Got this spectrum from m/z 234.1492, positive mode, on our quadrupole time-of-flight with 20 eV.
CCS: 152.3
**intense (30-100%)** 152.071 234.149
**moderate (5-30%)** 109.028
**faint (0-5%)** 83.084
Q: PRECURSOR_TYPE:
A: [M+H-CH3OH]+
Q: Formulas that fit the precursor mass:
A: C15H23NO3 (+1.3 ppm), C13H25F2NS (+2.1 ppm), C12H24FNO4 (-3.0 ppm), C9H24N5O2P (+5.2 ppm), C13H20FN5 (-8.1 ppm); 8 CHNOPSFCl formulas within 10 ppm
Q: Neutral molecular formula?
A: C15H23NO3
Q: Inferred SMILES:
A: COCCN(C(=O)c1occc1C)C1CCC(C)C1
